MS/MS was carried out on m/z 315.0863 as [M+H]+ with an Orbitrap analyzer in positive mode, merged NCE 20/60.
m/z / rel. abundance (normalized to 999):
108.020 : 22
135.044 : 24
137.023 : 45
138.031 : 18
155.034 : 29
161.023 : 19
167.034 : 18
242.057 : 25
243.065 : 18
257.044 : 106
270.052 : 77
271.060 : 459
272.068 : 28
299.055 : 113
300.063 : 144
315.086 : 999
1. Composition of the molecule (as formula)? C17H14O6
2. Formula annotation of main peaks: 300.063 C16H12O6+, 299.055 C16H11O6+, 271.060 C15H11O5+, 270.052 C15H10O5+, 257.044 C14H9O5+
3. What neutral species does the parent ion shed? CH3 (a methyl radical) to 300.063
4. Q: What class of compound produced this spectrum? Phenylpropanoids and polyketides > Flavonoids
5. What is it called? 5,7-Dimethoxyluteolin
6. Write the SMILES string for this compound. COc1cc(OC)c2c(=O)cc(-c3ccc(O)c(O)c3)oc2c1
